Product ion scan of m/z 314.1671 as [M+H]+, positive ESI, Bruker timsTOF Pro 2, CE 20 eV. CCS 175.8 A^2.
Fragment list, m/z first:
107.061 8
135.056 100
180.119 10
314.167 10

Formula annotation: C18H20FN3O. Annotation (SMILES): c1(CCC(=O)N2CCCCC2c2ccc(F)cc2)ccncn1.
